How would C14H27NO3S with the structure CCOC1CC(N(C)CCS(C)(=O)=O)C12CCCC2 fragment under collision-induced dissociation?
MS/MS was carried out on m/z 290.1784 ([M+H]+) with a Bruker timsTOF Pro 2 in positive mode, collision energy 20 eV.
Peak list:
strong (>30%): 79.054 107.086 153.128 290.179
medium (5-30%): 85.065 125.097 138.059 244.137
Collision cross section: 165.0
